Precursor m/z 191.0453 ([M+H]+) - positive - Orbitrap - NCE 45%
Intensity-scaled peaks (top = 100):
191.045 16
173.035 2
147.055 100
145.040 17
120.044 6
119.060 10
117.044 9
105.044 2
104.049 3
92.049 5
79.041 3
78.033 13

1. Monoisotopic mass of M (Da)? 190.0378
2. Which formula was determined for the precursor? C9H7N2O3+
3. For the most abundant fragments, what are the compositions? 147.055 C8H7N2O+; 145.040 C8H5N2O+; 119.060 C7H7N2+; 117.044 C7H5N2+
4. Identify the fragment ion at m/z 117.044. C7H5N2+
5. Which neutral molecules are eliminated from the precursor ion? CO2 (carbon dioxide) to 147.055, CH2O2 (formic acid (or H2O + CO)) to 145.040
6. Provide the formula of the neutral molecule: C9H6N2O3
7. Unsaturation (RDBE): 8
8. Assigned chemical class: Organoheterocyclic compounds / Diazanaphthalenes
9. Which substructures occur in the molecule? carboxylic acid; pyridine
10. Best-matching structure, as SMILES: O=C(O)c1c[nH]c2ccncc2c1=O
11. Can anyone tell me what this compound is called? 4-HYDROXY-1,6-NAPHTHYRIDINE-3-CARBOXYLIC ACID
